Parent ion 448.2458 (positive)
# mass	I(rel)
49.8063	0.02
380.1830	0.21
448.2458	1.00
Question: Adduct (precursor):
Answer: [M+H]+
Question: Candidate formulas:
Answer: C24H29N7O2 (+0.6 ppm), C20H37N3O6S (-4.0 ppm), C18H31F2N7O4 (-4.6 ppm); 55 CHNOPSFCl formulas within 5 ppm
Question: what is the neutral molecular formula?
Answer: C24H29N7O2
Question: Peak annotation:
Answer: 380.1830 C19H22N7O2+
Question: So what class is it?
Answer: Piperazines
Question: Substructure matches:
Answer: ketone; secondary amine; pyridine; piperazine; pyrimidine
Question: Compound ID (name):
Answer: Palbociclib
Question: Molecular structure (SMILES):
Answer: CC(=O)c1c(C)c2cnc(Nc3ccc(N4CCNCC4)cn3)nc2n(C2CCCC2)c1=O
Question: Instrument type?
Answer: Orbitrap ID-X
Question: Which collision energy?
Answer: 20% (normalized)
